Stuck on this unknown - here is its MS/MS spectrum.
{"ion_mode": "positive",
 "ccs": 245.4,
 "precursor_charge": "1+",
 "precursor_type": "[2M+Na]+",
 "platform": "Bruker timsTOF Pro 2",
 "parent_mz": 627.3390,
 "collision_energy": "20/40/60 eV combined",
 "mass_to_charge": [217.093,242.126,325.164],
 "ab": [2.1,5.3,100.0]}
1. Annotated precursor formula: C32H44N8NaO4+
2. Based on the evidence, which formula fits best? C16H22N4O2
3. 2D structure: Cc1ccc(NC(=O)C2CCCN(C(=O)NC3CC3)C2)nc1
